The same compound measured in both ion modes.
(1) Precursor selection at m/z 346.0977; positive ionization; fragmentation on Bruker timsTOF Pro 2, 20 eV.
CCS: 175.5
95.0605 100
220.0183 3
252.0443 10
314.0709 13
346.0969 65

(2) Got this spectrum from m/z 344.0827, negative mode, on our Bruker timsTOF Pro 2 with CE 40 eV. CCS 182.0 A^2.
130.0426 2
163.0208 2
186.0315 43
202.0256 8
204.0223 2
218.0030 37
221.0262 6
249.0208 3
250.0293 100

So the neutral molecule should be 345.0904 from 346.0977 as [M+H]+; 345.0900 from 344.0827 as [M-H]-.
Q: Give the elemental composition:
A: C15H15N5O3S
Q: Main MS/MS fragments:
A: from the [M+H]+ precursor, 314.0709 C14H12N5O2S+; 252.0443 C10H10N3O3S+; 95.0605 C5H7N2+
Q: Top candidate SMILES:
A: c1(C)cc(C(=O)OC)c2c(=O)[nH]c(SCCc3cn[nH]c3)nc2n1
